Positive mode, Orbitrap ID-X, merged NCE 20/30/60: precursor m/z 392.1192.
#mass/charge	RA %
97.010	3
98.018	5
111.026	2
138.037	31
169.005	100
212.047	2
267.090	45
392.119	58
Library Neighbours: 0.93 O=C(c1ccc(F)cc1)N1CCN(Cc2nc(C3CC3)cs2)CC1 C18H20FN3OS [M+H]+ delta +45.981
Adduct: [M+H]+
Formula: C19H22ClN3O2S
Groups: amide, methoxy, tertiary amine, benzene ring, piperazine, thiazole, aryl chloride
Smiles: COc1ccc(Cl)cc1C(=O)N1CCN(Cc2nc(C3CC3)cs2)CC1
